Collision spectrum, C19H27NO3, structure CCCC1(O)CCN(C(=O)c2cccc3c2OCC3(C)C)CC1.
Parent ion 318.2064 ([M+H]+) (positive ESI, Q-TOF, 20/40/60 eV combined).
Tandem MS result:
91.0547/3%, 105.0339/6%, 133.0290/34%, 147.0445/3%, 175.0764/100%, 204.1028/3%, 300.1964/51%, 318.2074/16%
CCS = 179.7
